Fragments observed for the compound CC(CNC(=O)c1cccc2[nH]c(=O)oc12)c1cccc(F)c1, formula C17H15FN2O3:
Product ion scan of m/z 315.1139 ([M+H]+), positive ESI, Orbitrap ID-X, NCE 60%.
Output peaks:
78.0335 / 5
106.0285 / 25 "C6H4NO+"
107.0125 / 6
109.0446 / 100 "C7H6F+"
124.0391 / 16
134.0236 / 3 "C7H4NO2+"
152.0342 / 5
162.0186 / 72 "C8H4NO3+"
